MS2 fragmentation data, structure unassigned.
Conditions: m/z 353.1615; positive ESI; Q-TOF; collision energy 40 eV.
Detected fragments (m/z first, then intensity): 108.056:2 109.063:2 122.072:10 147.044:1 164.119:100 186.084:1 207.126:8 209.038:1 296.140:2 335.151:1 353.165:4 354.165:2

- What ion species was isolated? [M+H]+
- Monoisotopic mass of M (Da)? 352.1535
- Which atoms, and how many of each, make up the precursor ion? C19H21N4O3+
- Which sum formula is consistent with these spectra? C19H20N4O3
- IHD? 12
- Annotated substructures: amide, benzene ring
- Output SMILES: O=C(NCCc1nnc2n1CCCCC2)c1cc(=O)c2ccccc2o1
- Compound: 4-oxo-N-(2-{5H,6H,7H,8H,9H-[1,2,4]triazolo[4,3-a]azepin-3-yl}ethyl)-4H-chromene-2-carboxamide
